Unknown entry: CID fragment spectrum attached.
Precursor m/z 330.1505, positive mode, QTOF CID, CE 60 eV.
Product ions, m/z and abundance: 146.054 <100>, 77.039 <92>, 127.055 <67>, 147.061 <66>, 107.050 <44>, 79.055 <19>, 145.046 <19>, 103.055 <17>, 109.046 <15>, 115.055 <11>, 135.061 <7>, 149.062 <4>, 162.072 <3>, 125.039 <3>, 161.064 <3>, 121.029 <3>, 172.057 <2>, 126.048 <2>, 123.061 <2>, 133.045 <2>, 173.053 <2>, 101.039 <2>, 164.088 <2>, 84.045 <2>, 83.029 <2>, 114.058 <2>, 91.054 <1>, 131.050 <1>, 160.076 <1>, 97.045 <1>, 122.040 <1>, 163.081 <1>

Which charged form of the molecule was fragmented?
[M+H]+
Elemental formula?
C19H20FNO3
Any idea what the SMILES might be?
O=C(CCOc1ccccc1)N1CC(O)CC1c1cccc(F)c1
